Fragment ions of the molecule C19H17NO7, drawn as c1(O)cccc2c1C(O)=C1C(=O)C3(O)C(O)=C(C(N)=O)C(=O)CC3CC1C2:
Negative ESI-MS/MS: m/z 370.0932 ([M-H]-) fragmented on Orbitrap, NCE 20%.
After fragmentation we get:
86.0246 3.7 C3H4NO2- | 182.0456 5.4 C8H8NO4- | 257.0811 73.9 C15H13O4- | 283.0603 37.8 C16H11O5- | 285.0759 24.8 C16H13O5- | 309.0757 9.8 C18H13O5- | 324.0863 4.0 C18H14NO5- | 327.0861 100.0 C18H15O6- |
342.0966 5.6 C18H16NO6- | 352.0814 4.5 C19H14NO6- | 353.0651 23.2 C19H13O7- | 370.0914 59.8 C19H16NO7-
